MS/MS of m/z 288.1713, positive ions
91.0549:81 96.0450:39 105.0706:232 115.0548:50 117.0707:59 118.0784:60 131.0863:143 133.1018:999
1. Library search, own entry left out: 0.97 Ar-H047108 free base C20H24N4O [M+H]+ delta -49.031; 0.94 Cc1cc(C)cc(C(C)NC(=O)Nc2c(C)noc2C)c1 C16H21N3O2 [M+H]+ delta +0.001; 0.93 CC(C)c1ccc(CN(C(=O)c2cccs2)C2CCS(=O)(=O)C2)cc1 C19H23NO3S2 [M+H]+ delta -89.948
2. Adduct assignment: [M+H]+
3. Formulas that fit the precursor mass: C16H21N3O2 (+2.3 ppm), C15H26ClNO2 (-4.1 ppm), C13H25ClF3N (+4.4 ppm), C10H23F2N3O4 (-5.7 ppm), C9H18FN9O (+7.6 ppm); 14 CHNOPSFCl formulas within 10 ppm
4. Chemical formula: C16H21N3O2
5. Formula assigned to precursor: C16H22N3O2+
6. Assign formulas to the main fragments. 133.1018 C10H13+, 131.0863 C10H11+, 118.0784 C9H10+, 117.0707 C9H9+, 115.0548 C9H7+, 105.0706 C8H9+, 96.0450 C5H6NO+, 91.0549 C7H7+
7. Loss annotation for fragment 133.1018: C6H9N3O2
8. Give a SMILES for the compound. Cc1cc(C)cc(C(C)NC(=O)NCc2cc(C)no2)c1
9. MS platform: Bruker timsTOF Pro 2
10. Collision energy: 40 eV
11. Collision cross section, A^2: 170.2
